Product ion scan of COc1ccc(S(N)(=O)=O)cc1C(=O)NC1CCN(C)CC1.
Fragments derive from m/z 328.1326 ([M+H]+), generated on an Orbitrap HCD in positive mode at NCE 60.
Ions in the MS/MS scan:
| m/z | rel. int. | ion |
|---|---|---|
| 56.0492 | 9 | C3H6N+ |
| 58.0648 | 17 | C3H8N+ |
| 129.1382 | 100 |  |
| 200.0010 | 4 | C7H6NO4S+ |
